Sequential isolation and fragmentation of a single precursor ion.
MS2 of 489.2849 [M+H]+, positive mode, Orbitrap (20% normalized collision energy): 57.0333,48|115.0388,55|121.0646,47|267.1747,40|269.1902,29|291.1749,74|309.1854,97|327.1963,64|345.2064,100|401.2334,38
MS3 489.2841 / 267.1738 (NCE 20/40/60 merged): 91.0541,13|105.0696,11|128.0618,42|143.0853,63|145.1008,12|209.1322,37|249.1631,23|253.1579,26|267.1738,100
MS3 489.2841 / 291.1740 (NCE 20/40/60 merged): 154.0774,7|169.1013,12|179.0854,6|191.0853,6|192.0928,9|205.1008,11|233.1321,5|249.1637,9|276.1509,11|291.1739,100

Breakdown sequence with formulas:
C28H41O7+, minus C9H18O6 gives C19H23O+
C28H41O7+, minus C7H18O6 gives C21H23O+
Molecular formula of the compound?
C28H40O7
Predicted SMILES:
C1(OC(=O)CCC)(C(=O)COC(=O)CC)CCC2C3CCC4=CC(=O)CCC4(C)C3C(O)CC21C
Title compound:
Hydrocortisone buteprate
